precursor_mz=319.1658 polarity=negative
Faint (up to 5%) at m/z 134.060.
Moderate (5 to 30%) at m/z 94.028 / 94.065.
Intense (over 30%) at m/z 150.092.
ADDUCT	[M-H]-
NEUTRAL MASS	320.1736
FORMULA	C17H24N2O4
PRECURSOR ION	C17H23N2O4-
FRAGMENTS	150.092 C9H12NO-, 94.065 C6H8N-, 94.028 C5H4NO-
SMILES	CC1(C)CCc2onc(C(=O)N3CCCCC3CC(=O)O)c2C1
INSTRUMENT	Bruker timsTOF Pro 2
COLLISION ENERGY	60 eV
CCS	187.7
